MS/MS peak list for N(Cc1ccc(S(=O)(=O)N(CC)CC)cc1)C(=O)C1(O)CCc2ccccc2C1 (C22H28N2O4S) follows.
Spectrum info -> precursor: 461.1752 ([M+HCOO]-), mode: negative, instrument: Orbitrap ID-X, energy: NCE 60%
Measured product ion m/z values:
-----
- 44.998 [0.14]
- 63.962 [0.07]
- 64.970 [0.08]
- 120.045 [0.30]
- 129.070 [0.04]
- 136.043 [0.16]
- 139.993 [0.12]
- 141.001 [0.07]
- 145.065 [0.19]
- 152.017 [0.05]
- 154.009 [0.09]
- 165.996 [0.10]
- 167.004 [0.05]
- 168.012 [1.00]
- 170.060 [0.08]
- 184.043 [0.38]
- 194.999 [0.06]
- 261.115 [0.05]
- 267.080 [0.07]
- 324.069 [0.07]
-----
